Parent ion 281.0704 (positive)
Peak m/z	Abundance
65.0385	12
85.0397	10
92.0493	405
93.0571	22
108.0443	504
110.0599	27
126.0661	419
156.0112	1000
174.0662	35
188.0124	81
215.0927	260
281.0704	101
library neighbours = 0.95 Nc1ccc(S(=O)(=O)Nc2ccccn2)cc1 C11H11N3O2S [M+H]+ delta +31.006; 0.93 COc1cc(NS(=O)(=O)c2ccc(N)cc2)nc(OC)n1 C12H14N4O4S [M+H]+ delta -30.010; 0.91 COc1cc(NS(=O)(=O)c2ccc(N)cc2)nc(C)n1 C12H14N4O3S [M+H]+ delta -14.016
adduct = [M+H]+
neutral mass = 280.0630
formula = C11H12N4O3S
class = Benzenoids > Benzene and substituted derivatives > Benzenesulfonamides
smiles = COc1cc(NS(=O)(=O)c2ccc(N)cc2)ncn1
name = sulfamonomethoxine
instrument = Orbitrap ID-X
collision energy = NCE 30%
